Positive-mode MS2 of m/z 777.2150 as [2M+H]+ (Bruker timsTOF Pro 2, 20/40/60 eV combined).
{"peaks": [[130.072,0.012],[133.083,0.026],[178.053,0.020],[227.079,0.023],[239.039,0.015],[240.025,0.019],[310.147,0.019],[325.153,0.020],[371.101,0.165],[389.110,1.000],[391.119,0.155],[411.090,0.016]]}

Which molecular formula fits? C20H15F3N2O3. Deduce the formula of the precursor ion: C40H31F6N4O6+. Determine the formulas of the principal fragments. 389.110 C20H16F3N2O3+. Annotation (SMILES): O=C(c1cc(-c2ccccc2C(F)(F)F)on1)N1CC(CO)c2ccccc21.
